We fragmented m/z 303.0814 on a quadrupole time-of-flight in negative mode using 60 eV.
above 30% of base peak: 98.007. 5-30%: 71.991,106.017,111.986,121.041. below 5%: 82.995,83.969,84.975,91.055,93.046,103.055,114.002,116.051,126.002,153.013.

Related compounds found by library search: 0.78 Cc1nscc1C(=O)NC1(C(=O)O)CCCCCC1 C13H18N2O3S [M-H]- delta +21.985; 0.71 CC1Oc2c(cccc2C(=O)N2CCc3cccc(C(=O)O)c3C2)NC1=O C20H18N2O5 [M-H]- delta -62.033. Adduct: [M-H]-. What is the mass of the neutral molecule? 304.0882. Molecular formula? C15H16N2O3S. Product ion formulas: 153.013 C6H5N2OS-, 114.002 C4H4NOS-, 111.986 C4H2NOS-, 98.007 C4H4NS-. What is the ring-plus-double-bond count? 9. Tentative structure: Cc1nscc1C(=O)N(C)C(Cc1ccccc1)C(=O)O.
